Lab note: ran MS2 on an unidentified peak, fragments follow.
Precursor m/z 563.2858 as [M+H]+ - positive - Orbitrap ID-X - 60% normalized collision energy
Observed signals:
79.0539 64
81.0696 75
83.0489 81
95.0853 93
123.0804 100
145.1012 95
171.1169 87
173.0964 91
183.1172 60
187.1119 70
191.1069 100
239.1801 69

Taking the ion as [M+H]+, the neutral mass is 563.2858 - 1.0073 = 562.2785 Da.
Within 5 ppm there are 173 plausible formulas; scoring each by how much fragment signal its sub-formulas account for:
C23H42N6O8S +0.1 ppm, 100%
C31H46O5S2 -0.3 ppm, 100%
C21H36F2N10O6 -0.4 ppm, 100%
C31H38N4O6 -1.1 ppm, 100%
C30H42O10 +1.3 ppm, 100%
Parsimony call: C30H42O10 (+1.3 ppm, RDBE 10) beats C31H46O5S2, which covers the fragments equally but needs more heteroatom kinds.
Formulas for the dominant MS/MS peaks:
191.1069 C12H15O2+, loss of C18H28O8
173.0964 C12H13O+, loss of C18H30O9
145.1012 C11H13+, loss of C19H30O10
123.0804 C8H11O+, loss of C22H32O9
95.0853 C7H11+, loss of C23H32O10
83.0489 C5H7O+, loss of C25H36O9
81.0696 C6H9+, loss of C24H34O10
Structure: CCCC(=O)OC1C(C)CC2(OC(C)=O)C(=O)C3(C)C4CC(C)(C)C(OC(C)=O)C4C(=O)C3(C)C(OC(C)=O)C12 (C30H42O10).
Which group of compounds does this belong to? Prenol lipids / Diterpenoids
